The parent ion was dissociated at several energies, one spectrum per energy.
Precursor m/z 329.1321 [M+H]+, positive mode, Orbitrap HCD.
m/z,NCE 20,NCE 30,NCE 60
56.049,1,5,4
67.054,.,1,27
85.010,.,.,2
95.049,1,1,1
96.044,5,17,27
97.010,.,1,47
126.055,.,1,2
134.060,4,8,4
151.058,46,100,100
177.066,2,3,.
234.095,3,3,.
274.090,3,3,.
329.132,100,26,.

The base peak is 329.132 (C18H21N2O2S+) when the collision energy is low and 151.058 (C9H11S+) when it is high.
{"formula": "C18H20N2O2S", "smiles": "O=C(N1CC(Oc2cccnc2)C1)C1(c2cccs2)CCCC1"}
